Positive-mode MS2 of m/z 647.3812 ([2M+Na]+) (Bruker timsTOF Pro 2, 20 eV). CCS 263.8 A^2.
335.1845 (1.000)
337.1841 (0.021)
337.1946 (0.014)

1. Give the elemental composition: C18H24N4O
